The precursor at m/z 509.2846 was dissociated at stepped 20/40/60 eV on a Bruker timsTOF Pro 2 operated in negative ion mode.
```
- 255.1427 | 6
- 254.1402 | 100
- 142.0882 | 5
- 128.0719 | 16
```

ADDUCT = [2M-H]-
NEUTRAL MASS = 255.1471
FORMULA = C13H21NO4
GROUPS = carboxylic acid; amide
SMILES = O=C(CC1CCCCO1)NC1CCCC1C(=O)O
